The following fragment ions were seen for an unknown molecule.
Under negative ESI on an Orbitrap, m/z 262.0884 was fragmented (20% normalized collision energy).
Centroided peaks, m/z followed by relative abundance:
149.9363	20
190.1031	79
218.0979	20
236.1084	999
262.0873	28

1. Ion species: [M-H]-
2. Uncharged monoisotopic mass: 263.0958
3. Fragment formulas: 190.1031 C12H13FN-
4. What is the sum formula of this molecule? C14H14FNO3
5. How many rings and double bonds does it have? 8
6. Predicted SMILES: CC(C)CN1C(=O)C(=CC(=O)O)c2cccc(F)c21
